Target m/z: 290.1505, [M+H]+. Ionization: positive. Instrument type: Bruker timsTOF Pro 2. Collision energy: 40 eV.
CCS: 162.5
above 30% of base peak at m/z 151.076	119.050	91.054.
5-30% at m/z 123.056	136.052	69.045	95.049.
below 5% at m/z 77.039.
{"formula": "C15H19N3O3", "smiles": "COc1cc(CCNC(=O)CCn2cccn2)ccc1O", "name": "N-[2-(4-hydroxy-3-methoxyphenyl)ethyl]-3-(1H-pyrazol-1-yl)propanamide"}
